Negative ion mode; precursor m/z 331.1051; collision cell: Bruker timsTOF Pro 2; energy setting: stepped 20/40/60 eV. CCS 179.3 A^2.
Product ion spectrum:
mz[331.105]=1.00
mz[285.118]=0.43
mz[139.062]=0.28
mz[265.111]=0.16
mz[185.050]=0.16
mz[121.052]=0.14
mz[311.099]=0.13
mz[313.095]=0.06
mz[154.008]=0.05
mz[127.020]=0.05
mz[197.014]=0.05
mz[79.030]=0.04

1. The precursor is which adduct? [M-H]-
2. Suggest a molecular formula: C13H18F2N4O2S
3. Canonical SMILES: CSc1nn(C)c(NC(=O)C2CCCC(F)(F)C2)c1C(N)=O
